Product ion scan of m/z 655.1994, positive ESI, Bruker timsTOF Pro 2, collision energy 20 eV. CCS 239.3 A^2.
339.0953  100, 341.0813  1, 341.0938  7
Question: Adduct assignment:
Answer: [2M+Na]+
Question: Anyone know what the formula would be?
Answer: C14H18F2N2O2S
